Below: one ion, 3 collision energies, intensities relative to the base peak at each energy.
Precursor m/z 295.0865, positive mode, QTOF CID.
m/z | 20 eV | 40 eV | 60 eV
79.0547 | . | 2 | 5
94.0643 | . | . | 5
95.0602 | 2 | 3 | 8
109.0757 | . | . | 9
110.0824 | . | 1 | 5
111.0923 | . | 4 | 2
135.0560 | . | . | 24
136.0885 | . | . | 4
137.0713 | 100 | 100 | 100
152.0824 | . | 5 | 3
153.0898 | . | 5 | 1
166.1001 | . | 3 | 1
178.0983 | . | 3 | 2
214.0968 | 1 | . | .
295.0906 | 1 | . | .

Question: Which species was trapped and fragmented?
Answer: [M+H]+
Question: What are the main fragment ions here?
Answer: 137.0713 C7H9N2O+; 135.0560 C7H7N2O+
Question: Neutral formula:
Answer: C12H14N4O3S
Question: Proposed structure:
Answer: Cc1nn(C)c(C)c1C(=O)NCc1nc(C(=O)O)cs1
